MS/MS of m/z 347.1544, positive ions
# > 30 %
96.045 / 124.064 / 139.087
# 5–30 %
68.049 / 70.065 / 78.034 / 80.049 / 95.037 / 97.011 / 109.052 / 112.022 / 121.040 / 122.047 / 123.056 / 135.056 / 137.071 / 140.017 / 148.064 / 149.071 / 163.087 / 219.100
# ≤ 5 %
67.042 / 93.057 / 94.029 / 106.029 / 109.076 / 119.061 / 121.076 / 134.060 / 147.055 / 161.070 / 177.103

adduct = [M+H]+
formula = C17H22N4O2S
smiles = Cc1cscc1NC(=O)N1CCC(Oc2cccnc2N(C)C)C1
instrument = Bruker timsTOF Pro 2
collision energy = 60 eV
ccs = 176.1
